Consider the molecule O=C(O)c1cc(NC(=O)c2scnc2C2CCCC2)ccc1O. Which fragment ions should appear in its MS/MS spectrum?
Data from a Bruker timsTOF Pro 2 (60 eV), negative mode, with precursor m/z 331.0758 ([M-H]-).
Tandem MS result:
peak_list <- data.frame(mz = c(125.043, 96.004, 134.025, 78.036, 106.030, 107.038),
  intensity = c(100, 11, 10, 7, 5, 3))
